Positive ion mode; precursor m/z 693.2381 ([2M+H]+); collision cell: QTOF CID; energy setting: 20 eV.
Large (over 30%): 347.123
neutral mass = 346.1151
formula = C18H19FN2O2S
